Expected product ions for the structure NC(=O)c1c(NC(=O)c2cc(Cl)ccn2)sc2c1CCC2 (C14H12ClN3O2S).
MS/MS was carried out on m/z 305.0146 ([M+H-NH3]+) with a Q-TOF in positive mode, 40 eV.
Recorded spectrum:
76.0181 0.04
111.9951 1.00
139.9901 0.22
192.0115 0.11
305.0140 0.12
CCS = 167.0
